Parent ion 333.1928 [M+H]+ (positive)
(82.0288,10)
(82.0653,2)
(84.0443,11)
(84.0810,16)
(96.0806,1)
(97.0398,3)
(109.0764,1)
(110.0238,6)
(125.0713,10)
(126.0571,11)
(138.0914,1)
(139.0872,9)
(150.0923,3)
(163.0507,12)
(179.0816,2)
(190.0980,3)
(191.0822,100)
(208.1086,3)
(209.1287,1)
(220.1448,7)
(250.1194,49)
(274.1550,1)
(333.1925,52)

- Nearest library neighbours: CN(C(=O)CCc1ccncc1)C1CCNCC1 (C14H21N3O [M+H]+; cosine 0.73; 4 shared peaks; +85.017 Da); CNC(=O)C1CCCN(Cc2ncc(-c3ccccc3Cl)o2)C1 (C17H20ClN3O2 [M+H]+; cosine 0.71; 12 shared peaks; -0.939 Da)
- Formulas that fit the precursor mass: C17H24N4O3 (+2.1 ppm), C17H24F4N2 (-6.1 ppm), C10H21FN10O2 (+6.7 ppm); 24 CHNOPSFCl formulas within 10 ppm
- Which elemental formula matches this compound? C17H24N4O3
- Fragmentation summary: 191.0822 C10H11N2O2+; 163.0507 C8H7N2O2+; 84.0810 C5H10N+
- Structure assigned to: 1-{3-[2-(5-cyclobutyl-1,3,4-oxadiazol-2-yl)piperidine-1-carbonyl]azetidin-1-yl}ethan-1-one
- Propose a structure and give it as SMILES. CC(=O)N1CC(C(=O)N2CCCCC2c2nnc(C3CCC3)o2)C1
- MS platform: Bruker timsTOF Pro 2
- Which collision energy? 20/40/60 eV combined
- CCS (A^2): 176.1
